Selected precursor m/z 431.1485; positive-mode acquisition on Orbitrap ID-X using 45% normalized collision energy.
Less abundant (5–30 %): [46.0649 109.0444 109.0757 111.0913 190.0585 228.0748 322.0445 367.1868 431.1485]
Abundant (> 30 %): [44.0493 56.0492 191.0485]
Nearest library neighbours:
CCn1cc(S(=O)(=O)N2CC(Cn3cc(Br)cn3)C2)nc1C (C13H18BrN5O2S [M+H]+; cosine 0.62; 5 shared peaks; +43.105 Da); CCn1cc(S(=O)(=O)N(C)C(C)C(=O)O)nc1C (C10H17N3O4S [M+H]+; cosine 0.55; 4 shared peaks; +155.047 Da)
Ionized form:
[M+H]+
MolecularFormula:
C17H21F3N6O2S
MS2 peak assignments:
228.0748 C10H9F3N3+, 190.0585 C7H7F3N3+, 109.0757 C6H9N2+, 44.0493 C2H6N+
Hydrogen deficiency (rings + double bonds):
9
Any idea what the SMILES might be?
O=S(=O)(c1cn(CC)c(C)n1)N1CC2CN(c3nccc(C(F)(F)F)n3)CC2C1
